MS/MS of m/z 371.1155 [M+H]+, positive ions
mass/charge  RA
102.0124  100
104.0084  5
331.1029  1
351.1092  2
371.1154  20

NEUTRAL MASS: 370.1075
CANDIDATE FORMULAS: C16H17F3N4OS (+1.9 ppm), C12H22F4O6S (+2.4 ppm), C13H16ClFN8O2 (+3.6 ppm), C10H20ClFN8O2S (-5.5 ppm), C9H18F4N4O7 (-7.9 ppm); 127 CHNOPSFCl formulas within 10 ppm
FORMULA: C16H17F3N4OS
SMILES: O=C(NCC1(c2cccc(C(F)(F)F)c2)CCCC1)Nc1nncs1
INSTRUMENT: Bruker timsTOF Pro 2
COLLISION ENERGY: 20 eV
CCS: 175.3
